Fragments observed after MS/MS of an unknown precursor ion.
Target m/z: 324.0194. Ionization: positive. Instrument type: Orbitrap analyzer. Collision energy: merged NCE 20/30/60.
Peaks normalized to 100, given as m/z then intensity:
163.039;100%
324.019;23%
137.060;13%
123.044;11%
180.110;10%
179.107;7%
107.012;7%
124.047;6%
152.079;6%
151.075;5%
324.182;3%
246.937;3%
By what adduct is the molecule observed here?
[M+H]+
Molecular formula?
C15H11Cl2NO3
Any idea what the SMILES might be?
O=C(Nc1cc(Cl)cc(Cl)c1)c1ccc2c(c1)OCCO2
